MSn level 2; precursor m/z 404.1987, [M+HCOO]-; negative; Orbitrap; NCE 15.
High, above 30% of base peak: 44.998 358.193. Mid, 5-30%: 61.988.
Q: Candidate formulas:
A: C20H26FN3O2 (-1.1 ppm), C11H28F2N7O2P (-1.4 ppm), C15H26F5N3O (+2.5 ppm), C21H30NO2P (-2.6 ppm), C14H31ClFN3O4 (+5.0 ppm); 20 CHNOPSFCl formulas within 5 ppm
Q: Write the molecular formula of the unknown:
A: C20H26FN3O2
Q: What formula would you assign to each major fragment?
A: 358.193 C20H25FN3O2-
Q: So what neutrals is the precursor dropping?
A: CH2O2 (formic acid from the adduct) to 358.193
Q: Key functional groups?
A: amide, alcohol, benzene ring, pyrrolidine, pyrazole, aryl fluoride
Q: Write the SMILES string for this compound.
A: Cc1n[nH]c(C)c1CCC(=O)N1CCC(CO)(Cc2ccc(F)cc2)C1
